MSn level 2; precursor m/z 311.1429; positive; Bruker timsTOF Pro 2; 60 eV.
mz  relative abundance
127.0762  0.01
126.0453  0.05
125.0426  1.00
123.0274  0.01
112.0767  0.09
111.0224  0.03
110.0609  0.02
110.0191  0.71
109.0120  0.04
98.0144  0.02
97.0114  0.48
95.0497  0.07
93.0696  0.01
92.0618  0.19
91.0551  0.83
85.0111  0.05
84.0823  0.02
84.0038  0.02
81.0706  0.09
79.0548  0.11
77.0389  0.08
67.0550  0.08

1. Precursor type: [M+H]+
2. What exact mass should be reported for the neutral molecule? 310.1351
3. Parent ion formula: C15H23N2O3S+
4. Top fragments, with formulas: 125.0426 C7H9S+, 110.0191 C6H6S+, 97.0114 C5H5S+, 91.0551 C7H7+, 79.0548 C6H7+
5. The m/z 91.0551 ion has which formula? C7H7+
6. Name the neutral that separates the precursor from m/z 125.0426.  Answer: C8H14N2O3
7. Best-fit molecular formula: C15H22N2O3S
8. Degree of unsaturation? 6
9. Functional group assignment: ester; methoxy; urea; thiophene
10. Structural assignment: CCc1ccc(CNC(=O)NC2CCC(C(=O)OC)C2)s1
